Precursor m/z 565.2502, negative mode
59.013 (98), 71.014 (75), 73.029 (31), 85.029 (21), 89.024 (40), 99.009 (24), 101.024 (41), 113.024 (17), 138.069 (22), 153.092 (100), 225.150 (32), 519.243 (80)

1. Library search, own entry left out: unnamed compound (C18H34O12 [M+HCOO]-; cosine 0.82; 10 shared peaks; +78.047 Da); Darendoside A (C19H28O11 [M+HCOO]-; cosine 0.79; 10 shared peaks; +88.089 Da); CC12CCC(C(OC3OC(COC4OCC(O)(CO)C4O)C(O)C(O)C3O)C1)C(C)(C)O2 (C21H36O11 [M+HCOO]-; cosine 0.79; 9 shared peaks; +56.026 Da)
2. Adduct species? [M+HCOO]-
3. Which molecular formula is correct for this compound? C24H40O12
4. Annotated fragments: 519.243 C24H39O12-; 153.092 C9H13O2-; 59.013 C2H3O2-
5. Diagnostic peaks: 113.024 = hexuronic-acid or hexose ring fragment, 59.013 = acetate or sugar cross-ring ion
6. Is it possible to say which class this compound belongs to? Fatty Acyls / Fatty acyl glycosides
7. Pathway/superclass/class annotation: Terpenoids > Apocarotenoids
8. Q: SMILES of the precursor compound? CC(C=CC1(O)C(C)CC(=O)CC1(C)C)OC1OC(COC2OCC(O)C(O)C2O)C(O)C(O)C1O
9. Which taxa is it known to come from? Alangium platanifolium
10. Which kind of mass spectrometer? Orbitrap ID-X
11. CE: stepped or merged NCE 15/20/60
